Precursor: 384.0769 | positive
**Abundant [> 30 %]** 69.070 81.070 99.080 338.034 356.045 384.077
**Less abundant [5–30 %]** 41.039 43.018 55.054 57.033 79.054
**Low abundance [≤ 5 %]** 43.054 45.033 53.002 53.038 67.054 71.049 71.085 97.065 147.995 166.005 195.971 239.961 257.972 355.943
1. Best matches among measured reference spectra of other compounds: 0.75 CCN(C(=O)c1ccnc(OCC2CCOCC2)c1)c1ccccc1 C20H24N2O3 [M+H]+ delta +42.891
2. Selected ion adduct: [M+H]+
3. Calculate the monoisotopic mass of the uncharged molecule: 383.0691
4. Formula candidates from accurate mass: C12H16F3N5O2S2 (-0.3 ppm), C18H19Cl2NO4 (+1.3 ppm), C17H19ClNO5P (+1.8 ppm), C14H17ClF3N3O2S (+3.7 ppm); 84 CHNOPSFCl formulas within 5 ppm
5. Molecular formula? C18H19Cl2NO4
6. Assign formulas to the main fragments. 356.045 C16H16Cl2NO4+, 338.034 C16H14Cl2NO3+, 99.080 C6H11O+, 81.070 C6H9+, 79.054 C6H7+, 69.070 C5H9+, 57.033 C3H5O+, 43.018 C2H3O+
7. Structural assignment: c1c(Cl)cc2c(c1Cl)c(=O)c(C(=O)OCC)cn2CC1CCOCC1
8. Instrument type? Orbitrap ID-X, MSn scans merged into one pseudo-MS2
9. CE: NCE 20/30/40/60 merged
